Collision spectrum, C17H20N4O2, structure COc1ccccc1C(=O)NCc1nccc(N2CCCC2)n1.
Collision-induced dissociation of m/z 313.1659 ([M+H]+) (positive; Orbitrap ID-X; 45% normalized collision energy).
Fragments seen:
abundant, 30-100%: [135.0435 [C8H7O2+]]
less abundant, 5-30%: [295.1555 [C17H19N4O+] / 70.0646 [C4H8N+]]
low abundance, 0-5%: [162.1021 [C9H12N3+] / 313.1659 [C17H21N4O2+]]
